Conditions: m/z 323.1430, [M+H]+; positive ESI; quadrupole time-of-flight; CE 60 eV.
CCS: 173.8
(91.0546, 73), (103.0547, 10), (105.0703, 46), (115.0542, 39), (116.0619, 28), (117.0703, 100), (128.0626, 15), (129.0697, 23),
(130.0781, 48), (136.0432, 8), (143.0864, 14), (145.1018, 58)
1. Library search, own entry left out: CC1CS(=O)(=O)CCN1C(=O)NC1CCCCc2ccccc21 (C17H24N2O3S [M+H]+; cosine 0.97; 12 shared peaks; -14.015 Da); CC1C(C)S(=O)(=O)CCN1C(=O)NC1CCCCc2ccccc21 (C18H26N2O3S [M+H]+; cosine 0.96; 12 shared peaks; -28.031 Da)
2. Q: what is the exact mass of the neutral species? 322.1351
3. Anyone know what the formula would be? C16H22N2O3S
4. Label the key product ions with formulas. 145.1018 C11H13+, 130.0781 C10H10+, 117.0703 C9H9+, 105.0703 C8H9+, 91.0546 C7H7+
5. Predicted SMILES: O=C(NC1CCS(=O)(=O)C1)NC1CCCCc2ccccc21
6. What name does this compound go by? 3-(1,1-dioxo-1lambda6-thiolan-3-yl)-1-{6,7,8,9-tetrahydro-5H-benzo[7]annulen-5-yl}urea
